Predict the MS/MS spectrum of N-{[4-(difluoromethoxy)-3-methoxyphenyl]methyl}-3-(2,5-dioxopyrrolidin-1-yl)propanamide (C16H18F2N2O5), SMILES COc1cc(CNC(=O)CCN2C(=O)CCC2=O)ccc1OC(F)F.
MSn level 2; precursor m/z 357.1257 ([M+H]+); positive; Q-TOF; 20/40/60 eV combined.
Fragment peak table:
357.125[25] C16H19F2N2O5+ / 317.113[28] C16H17N2O5+ / 187.057[826] C9H9F2O2+ / 154.050[94] C7H8NO3+
137.060[999] C8H9O2+ / 122.037[124] C7H6O2+ / 94.042[51] C6H6O+
CCS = 188.6
